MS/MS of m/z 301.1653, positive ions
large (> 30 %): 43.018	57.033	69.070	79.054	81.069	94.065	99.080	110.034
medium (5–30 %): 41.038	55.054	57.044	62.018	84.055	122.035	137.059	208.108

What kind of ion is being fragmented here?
[M+H]+
Formula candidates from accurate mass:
C8H24N6O4S (+0.2 ppm), C16H28OS2 (-0.4 ppm), C16H20N4O2 (-2.0 ppm); 13 CHNOPSFCl formulas within 5 ppm
Best-fit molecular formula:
C16H20N4O2
Structure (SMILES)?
O=C(Nc1ccccc1)Nc1cnn(CC2CCOCC2)c1
Instrument:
Orbitrap ID-X
Energy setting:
NCE 60%
